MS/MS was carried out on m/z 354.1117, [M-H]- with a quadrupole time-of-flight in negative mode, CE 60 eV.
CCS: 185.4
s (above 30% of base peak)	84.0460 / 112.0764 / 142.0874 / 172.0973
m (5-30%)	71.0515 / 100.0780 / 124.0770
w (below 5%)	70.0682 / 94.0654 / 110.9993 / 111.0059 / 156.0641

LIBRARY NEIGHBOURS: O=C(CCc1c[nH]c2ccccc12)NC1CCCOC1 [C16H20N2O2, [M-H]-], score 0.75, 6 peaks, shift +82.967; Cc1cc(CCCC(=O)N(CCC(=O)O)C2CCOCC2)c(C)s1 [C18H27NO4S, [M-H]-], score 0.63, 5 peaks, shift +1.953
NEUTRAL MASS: 355.1187
FORMULA: C17H22ClNO5
FRAGMENTS: 172.0973 C8H14NO3-; 142.0874 C7H12NO2-; 124.0770 C7H10NO-; 112.0764 C6H10NO-; 100.0780 C5H10NO-; 84.0460 C4H6NO-; 71.0515 C4H7O-
GROUPS: carboxylic acid; amide; benzene ring; aryl chloride
SMILES: O=C(O)CCN(C(=O)COCc1ccccc1Cl)C1CCOCC1
NAME: 3-{2-[(2-chlorophenyl)methoxy]-N-(oxan-4-yl)acetamido}propanoic acid
